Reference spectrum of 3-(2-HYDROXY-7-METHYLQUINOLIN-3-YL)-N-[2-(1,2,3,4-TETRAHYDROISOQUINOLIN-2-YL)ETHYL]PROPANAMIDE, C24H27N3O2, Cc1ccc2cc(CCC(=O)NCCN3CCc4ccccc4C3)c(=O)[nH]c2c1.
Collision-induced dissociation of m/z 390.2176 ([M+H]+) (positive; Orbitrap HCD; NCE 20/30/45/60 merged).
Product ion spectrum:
(390.2178 100)
(290.0746 9)
(257.1285 98)
(214.0864 21)
(213.1023 28)
(186.0914 31)
(177.1387 13)
(172.0758 81)
(160.1120 11)
(144.0806 2)
(101.1071 4)
